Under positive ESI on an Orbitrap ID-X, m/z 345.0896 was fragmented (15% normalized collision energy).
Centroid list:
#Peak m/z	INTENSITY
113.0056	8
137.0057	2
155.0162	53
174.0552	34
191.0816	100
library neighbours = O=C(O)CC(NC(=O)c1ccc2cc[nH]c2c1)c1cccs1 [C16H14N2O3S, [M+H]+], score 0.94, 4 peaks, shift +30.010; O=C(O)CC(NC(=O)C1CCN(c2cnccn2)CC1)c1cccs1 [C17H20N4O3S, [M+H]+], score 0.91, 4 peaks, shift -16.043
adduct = [M+H]+
candidate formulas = C13H20F3O3PS (+0.1 ppm), C10H10F6N6O (+0.9 ppm), C16H18ClFO5 (-1.0 ppm), C17H16N2O4S (-2.2 ppm), C10H22ClN4O3PS (-4.5 ppm); 55 CHNOPSFCl formulas within 5 ppm
formula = C17H16N2O4S
fragments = 191.0816 C10H11N2O2+, 174.0552 C10H8NO2+, 155.0162 C7H7O2S+
smiles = c12ccc(C(=O)NC(CC(=O)O)c3cccs3)cc1CCC(=O)N2
